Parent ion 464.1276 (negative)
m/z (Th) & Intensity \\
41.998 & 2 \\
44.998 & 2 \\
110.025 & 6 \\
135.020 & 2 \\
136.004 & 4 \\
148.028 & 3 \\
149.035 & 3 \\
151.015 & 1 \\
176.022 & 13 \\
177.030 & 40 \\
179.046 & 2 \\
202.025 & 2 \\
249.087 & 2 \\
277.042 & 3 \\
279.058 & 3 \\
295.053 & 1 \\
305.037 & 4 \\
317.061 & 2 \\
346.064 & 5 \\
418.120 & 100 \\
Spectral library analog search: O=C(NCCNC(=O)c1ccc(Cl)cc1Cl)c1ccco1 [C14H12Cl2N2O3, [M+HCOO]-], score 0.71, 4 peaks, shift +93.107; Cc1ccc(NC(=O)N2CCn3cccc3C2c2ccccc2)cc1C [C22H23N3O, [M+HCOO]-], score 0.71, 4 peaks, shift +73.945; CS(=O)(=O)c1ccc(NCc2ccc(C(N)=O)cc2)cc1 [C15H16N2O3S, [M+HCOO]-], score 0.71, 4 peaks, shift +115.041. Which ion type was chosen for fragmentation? [M+HCOO]-. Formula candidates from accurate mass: C20H19F2N3O5 (+0.3 ppm), C10H17F4N9O5 (+1.2 ppm), C23H21N3O3S (-2.3 ppm), C15H22FN5O6S (+4.6 ppm), C13H30N3O6PS2 (-4.7 ppm); 96 CHNOPSFCl formulas within 5 ppm. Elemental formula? C20H19F2N3O5. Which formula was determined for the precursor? C21H20F2N3O7-. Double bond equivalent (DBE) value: 12. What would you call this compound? Dolutegravir. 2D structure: O=C1c2c(O)c(=O)c(C(=O)NCc3ccc(F)cc3F)cn2CC2OCCC(C)N12. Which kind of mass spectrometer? Orbitrap ID-X. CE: NCE 15/20/60 merged.
